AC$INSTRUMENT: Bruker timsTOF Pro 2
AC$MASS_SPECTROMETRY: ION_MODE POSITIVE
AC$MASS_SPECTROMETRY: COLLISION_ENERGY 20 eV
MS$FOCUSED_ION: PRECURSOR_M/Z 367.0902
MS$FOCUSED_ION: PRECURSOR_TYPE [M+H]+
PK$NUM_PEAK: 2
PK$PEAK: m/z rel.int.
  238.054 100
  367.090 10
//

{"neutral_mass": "366.0820", "formula": "C15H18N4O3S2", "fragments": "238.054 C11H12NO3S+", "smiles": "CCc1nnc(NC(=O)c2ccc(N3CCCS3(=O)=O)cc2C)s1"}
